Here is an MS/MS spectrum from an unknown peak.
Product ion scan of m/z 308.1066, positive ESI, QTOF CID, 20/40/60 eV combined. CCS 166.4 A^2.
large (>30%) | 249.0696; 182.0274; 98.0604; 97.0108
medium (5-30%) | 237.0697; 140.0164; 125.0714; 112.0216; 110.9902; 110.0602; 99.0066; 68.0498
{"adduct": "[M+H]+", "formula": "C14H17N3O3S", "rdbe": "8", "smiles": "CC(=O)NCc1ccc(C(=O)NCc2c(C)noc2C)s1"}
